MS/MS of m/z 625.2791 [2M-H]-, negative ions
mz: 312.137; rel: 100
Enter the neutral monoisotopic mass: 313.1426
MolecularFormula: C17H19N3O3
What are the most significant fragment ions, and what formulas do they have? 312.137 C17H18N3O3-
rdbe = 10
Instrument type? Bruker timsTOF Pro 2
Which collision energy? 40 eV
CCS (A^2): 243.9
